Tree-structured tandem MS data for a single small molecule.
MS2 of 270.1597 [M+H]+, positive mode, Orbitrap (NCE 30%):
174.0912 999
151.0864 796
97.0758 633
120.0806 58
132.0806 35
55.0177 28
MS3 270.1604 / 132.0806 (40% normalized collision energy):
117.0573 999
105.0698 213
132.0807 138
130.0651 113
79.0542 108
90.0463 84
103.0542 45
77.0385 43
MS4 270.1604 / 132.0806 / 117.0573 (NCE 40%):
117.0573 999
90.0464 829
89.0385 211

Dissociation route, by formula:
C16H20N3O+, minus C7H10N2O gives C9H10N+, minus CH3 gives C8H7N+
{"formula": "C16H19N3O", "smiles": "Cc1cc(C)n(CCC(=O)N2CCc3ccccc32)n1"}
